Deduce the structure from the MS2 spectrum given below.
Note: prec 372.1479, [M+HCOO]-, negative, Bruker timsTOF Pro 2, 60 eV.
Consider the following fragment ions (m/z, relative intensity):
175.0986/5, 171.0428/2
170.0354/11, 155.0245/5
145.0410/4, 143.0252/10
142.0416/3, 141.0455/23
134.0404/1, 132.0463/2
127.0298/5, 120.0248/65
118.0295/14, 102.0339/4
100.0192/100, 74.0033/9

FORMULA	C17H18FN5O
GROUPS	aniline nitrogen, nitrile, urea, benzene ring, pyridine, aryl fluoride
SMILES	CN(C)c1ncccc1CNC(=O)NCc1ccc(C#N)cc1F
NAME	1-[(4-cyano-2-fluorophenyl)methyl]-3-{[2-(dimethylamino)pyridin-3-yl]methyl}urea
